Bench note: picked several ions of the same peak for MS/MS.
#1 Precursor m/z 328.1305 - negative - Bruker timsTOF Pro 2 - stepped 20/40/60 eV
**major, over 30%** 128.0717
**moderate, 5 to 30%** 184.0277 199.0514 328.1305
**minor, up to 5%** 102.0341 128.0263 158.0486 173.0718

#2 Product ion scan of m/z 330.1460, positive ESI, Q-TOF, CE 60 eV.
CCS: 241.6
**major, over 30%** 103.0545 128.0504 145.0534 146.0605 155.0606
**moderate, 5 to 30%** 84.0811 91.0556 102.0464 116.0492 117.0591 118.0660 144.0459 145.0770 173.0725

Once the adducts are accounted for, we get 329.1378 from 328.1305 as [M-H]-; 329.1387 from 330.1460 as [M+H]+.
FORMULA: C17H19N3O4
FRAGMENTS: from the [M+H]+ precursor, 173.0725 C10H9N2O+, 155.0606 C10H7N2+, 145.0770 C9H9N2+, 144.0459 C9H6NO+, 84.0811 C5H10N+
SMILES: Cn1nc(CC(=O)N2CCC(C)(C(=O)O)C2)c2ccccc2c1=O
